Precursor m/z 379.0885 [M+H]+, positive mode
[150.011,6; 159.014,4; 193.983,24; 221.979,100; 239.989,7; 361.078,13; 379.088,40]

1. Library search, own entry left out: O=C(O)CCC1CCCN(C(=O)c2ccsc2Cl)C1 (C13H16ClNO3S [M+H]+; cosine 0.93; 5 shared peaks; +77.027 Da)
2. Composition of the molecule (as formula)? C18H19ClN2O3S
3. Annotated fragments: 361.078 C18H18ClN2O2S+; 221.979 C10H5ClNOS+; 193.983 C9H5ClNS+
4. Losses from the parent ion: H2O (water) to 361.078
5. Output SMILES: s1cc(C(=O)N2CCCC(CCC(=O)O)C2)nc1-c1ccccc1Cl
6. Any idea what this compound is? 3-{1-[2-(2-chlorophenyl)-1,3-thiazole-4-carbonyl]piperidin-3-yl}propanoic acid
7. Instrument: Bruker timsTOF Pro 2
8. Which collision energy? 20/40/60 eV combined
9. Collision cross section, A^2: 185.8
